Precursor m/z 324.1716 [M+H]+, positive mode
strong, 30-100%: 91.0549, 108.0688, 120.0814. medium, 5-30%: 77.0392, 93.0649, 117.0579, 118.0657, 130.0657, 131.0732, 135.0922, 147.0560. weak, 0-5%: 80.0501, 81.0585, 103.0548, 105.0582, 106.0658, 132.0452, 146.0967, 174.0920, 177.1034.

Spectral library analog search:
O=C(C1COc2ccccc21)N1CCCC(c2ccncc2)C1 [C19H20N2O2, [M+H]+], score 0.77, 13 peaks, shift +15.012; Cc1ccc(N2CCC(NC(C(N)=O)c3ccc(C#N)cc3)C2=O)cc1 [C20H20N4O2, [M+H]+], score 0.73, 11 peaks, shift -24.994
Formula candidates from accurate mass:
C19H21N3O2 (+2.9 ppm), C16H25N3O2S (-7.5 ppm), C14H19F2N7 (-8.3 ppm), C13H26ClN3O4 (+9.7 ppm); 28 CHNOPSFCl formulas within 10 ppm
Formula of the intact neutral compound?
C19H21N3O2
Annotate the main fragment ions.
135.0922 C8H11N2+, 131.0732 C9H9N+, 130.0657 C9H8N+, 120.0814 C8H10N+, 118.0657 C8H8N+, 117.0579 C8H7N+, 108.0688 C6H8N2+, 91.0549 C7H7+
Telltale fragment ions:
77.0392 = phenyl
Unsaturation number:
11
Can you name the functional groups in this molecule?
amide; lactam; aniline nitrogen; benzene ring
Best-matching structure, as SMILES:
CC(=O)Nc1cccc(NC2CCN(c3ccc(C)cc3)C2=O)c1
Instrument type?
Bruker timsTOF Pro 2
Energy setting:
60 eV
CCS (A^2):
179.7
